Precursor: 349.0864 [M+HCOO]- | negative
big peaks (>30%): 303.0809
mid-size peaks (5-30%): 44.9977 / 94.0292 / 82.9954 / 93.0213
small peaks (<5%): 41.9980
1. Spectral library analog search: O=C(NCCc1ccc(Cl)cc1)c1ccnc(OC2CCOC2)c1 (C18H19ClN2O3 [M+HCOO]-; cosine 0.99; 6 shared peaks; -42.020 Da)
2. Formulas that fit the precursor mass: C15H16N2O3S (+0.1 ppm), C8H22ClN4O2PS (-2.5 ppm), C12H14F2N2O5 (+3.7 ppm); 29 CHNOPSFCl formulas within 5 ppm
3. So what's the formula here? C15H16N2O3S
4. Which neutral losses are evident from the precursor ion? CH2O2 (formic acid from the adduct) to 303.0809
5. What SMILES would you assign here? O=C(NCc1cccs1)c1ccnc(OC2CCOC2)c1
6. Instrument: Orbitrap ID-X
7. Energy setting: NCE 15/20/60 merged
